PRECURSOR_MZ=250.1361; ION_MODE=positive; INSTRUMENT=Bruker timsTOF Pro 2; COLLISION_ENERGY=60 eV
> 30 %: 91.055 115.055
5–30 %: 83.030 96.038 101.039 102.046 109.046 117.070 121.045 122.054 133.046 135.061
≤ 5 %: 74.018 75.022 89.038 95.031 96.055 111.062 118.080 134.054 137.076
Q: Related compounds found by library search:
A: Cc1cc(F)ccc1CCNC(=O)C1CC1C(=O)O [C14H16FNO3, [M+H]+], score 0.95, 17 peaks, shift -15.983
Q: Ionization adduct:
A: [M+H]+
Q: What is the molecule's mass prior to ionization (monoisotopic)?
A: 249.1277
Q: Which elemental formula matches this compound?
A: C13H16FN3O
Q: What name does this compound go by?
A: 2-{1-[(1S)-1-(4-fluoro-2-methylphenyl)ethyl]-1H-1,2,3-triazol-4-yl}ethan-1-ol
Q: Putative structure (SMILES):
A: Cc1cc(F)ccc1C(C)n1cc(CCO)nn1
